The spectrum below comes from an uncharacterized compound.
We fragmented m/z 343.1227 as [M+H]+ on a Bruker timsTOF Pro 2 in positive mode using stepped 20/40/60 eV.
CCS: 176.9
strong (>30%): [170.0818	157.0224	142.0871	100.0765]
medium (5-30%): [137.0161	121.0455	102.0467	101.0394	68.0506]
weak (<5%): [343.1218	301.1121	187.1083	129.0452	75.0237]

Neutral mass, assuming [M+H]+: 343.1227 - 1.0073 = 342.1154 Da.
Formula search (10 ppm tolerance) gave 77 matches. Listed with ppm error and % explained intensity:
C14H19FN4O3S -2.2 ppm, 100%
C16H20ClFN2O3 +2.3 ppm, 100%
C15H20FN2O4P +2.8 ppm, 100%
C15H23N2O3PS -3.7 ppm, 97%
C14H16F2N4O4 +4.3 ppm, 100%
Fragment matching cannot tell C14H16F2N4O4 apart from C16H20ClFN2O3; the correct formula is C16H20ClFN2O3 (+2.3 ppm, RDBE 7).
Explaining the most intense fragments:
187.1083 C8H15N2O3+, loss of C8H6ClF
170.0818 C8H12NO3+, loss of C8H9ClFN
157.0224 C8H7ClF+, loss of C8H14N2O3
142.0871 C7H12NO2+, loss of C9H9ClFNO
121.0455 C8H6F+, loss of C8H15ClN2O3
102.0467 C8H6+, loss of C8H15ClFN2O3
100.0765 C5H10NO+, loss of C11H11ClFNO2
68.0506 C4H6N+, loss of C12H15ClFNO3
Fragment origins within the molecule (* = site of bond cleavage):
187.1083 *NC(=O)C1CC(OC)CN1C(C)=O
170.0818 *C(=O)C1CC(OC)CN1C(C)=O
157.0224 *C(C)c1ccc(F)cc1Cl
142.0871 *C1CC(OC)CN1C(C)=O
Correct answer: COC1CC(C(=O)NC(C)c2ccc(F)cc2Cl)N(C(C)=O)C1 with formula C16H20ClFN2O3
Stereochemical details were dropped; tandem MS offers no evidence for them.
